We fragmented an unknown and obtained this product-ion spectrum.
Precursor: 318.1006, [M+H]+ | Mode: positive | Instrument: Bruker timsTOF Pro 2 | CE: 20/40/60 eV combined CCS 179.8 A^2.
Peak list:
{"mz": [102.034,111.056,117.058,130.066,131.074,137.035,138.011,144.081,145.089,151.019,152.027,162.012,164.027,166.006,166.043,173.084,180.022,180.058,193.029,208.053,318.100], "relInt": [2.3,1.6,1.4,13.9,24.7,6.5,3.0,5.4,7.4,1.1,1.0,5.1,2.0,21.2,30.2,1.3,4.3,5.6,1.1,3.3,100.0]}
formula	C16H16ClN3O2
groups	amide, benzene ring, aryl chloride
name	6-(4-chloro-3,3-dimethyl-2,3-dihydro-1H-indole-1-carbonyl)-2-methyl-2,3-dihydropyridazin-3-one
smiles	Cn1nc(C(=O)N2CC(C)(C)c3c(Cl)cccc32)ccc1=O
